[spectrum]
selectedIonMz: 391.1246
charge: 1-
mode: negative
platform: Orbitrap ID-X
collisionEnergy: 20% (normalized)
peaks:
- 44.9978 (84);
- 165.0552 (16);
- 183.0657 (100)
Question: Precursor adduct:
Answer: [M+HCOO]-
Question: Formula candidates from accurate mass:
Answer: C15H22O9 (0.0 ppm), C18H25Cl2FO (-0.7 ppm), C19H23ClN2S (-1.9 ppm), C14H20F2N4O2S (-3.2 ppm), C12H28ClN2O3PS (+5.0 ppm); 38 CHNOPSFCl formulas within 5 ppm
Question: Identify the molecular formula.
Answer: C15H22O9
Question: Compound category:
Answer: Lipids and lipid-like molecules > Prenol lipids > Terpene glycosides
Question: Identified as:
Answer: Aucubin
Question: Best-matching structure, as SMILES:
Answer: OCC1=CC(O)C2C=COC(OC3OC(CO)C(O)C(O)C3O)C12
